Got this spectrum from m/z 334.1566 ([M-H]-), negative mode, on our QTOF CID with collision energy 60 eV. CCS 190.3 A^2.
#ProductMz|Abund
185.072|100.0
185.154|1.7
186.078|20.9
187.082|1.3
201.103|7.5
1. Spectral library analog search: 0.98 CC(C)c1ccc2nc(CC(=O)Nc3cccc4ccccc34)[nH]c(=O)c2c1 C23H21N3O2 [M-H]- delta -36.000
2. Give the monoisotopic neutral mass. 335.1634
3. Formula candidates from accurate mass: C11H23FN7O2P (+1.2 ppm), C20H21N3O2 (+1.5 ppm), C15H27FNO4P (-6.9 ppm); 36 CHNOPSFCl formulas within 10 ppm
4. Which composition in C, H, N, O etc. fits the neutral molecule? C20H21N3O2
5. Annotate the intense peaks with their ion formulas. 201.103 C12H13N2O-, 185.072 C11H9N2O-
6. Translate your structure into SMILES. CC(C)c1ccc2nc(CC(=O)NCc3ccccc3)[nH]c(=O)c2c1
7. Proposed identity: N-benzyl-2-[4-oxo-6-(propan-2-yl)-3,4-dihydroquinazolin-2-yl]acetamide
